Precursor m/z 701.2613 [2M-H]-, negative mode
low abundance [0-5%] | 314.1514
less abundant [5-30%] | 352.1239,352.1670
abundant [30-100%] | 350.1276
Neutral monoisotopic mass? 351.1350. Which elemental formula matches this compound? C17H22ClN3O3. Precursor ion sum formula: C34H43Cl2N6O6-. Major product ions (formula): 350.1276 C17H21ClN3O3-. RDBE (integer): 8. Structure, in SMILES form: CN1CCC(N2CCC(NC(=O)c3cc(O)ccc3Cl)CC2)C1=O. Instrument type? Bruker timsTOF Pro 2. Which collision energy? 20/40/60 eV combined. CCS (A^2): 252.0.
